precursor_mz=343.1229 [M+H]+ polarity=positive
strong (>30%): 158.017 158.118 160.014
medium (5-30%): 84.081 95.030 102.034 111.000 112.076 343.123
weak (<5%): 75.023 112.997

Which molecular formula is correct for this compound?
C16H20ClFN2O3
Proposed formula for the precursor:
C16H21ClFN2O3+
Which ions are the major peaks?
158.118 C8H16NO2+; 158.017 C7H6ClFN+; 112.076 C6H10NO+
Give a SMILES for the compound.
CCOC(=O)C1CCN(C(=O)CNc2c(F)cccc2Cl)CC1
MS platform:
Bruker timsTOF Pro 2
Energy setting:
20/40/60 eV combined
Collision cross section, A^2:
178.7
